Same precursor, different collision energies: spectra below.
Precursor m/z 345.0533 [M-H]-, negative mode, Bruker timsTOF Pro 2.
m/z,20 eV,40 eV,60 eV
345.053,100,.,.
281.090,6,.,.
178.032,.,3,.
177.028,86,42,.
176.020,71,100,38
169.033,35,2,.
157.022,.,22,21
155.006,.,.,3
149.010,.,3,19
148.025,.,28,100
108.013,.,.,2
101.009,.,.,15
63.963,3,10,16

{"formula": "C14H13F3N2O3S", "smiles": "Cc1cccc(CS(=O)(=O)Nc2cc(C(F)(F)F)c[nH]c2=O)c1"}
